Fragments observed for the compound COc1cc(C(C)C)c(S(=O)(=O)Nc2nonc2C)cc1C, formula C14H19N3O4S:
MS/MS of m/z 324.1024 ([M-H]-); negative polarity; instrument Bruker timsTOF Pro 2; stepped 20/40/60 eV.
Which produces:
Mass: 133.1023; 148.0889; 227.0753; 228.0660; 243.0704; 252.0579; 267.0814; 283.0767; 324.1032
Relative intensity: 62; 32; 999; 93; 108; 27; 37; 76; 124
